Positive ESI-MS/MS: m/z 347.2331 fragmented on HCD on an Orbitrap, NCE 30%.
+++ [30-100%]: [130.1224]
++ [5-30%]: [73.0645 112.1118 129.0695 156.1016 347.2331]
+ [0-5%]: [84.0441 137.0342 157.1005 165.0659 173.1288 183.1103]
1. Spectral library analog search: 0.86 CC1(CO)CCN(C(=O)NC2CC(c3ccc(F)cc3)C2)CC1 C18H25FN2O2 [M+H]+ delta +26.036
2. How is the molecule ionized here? [M+H]+
3. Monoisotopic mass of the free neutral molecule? 346.2256
4. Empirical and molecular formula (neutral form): C20H30N2O3
5. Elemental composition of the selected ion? C20H31N2O3+
6. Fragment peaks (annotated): 157.1005 C12H13+; 156.1016 C8H14NO2+; 130.1224 C7H16NO+; 129.0695 C10H9+; 112.1118 C7H14N+; 73.0645 C4H9O+
7. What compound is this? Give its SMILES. O1C(C)CN(C(=O)NCC2(c3ccccc3)CCOCC2)CC1(C)C
